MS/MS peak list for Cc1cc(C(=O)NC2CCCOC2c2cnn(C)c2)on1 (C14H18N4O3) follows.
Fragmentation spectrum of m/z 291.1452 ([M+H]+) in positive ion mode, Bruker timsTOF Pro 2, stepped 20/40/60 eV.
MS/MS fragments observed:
TALL at m/z 95.061 [C5H7N2+] 165.103 [C9H13N2O+].
MEDIUM at m/z 82.029 [C4H4NO+] 83.049 [C5H7O+] 109.076 [C6H9N2+] 110.024 [C5H4NO2+] 137.071 [C7H9N2O+] 209.093 [C10H13N2O3+].
SHORT at m/z 83.061 [C4H7N2+] 121.077 [C7H9N2+] 140.028 187.109.
Collision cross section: 171.1
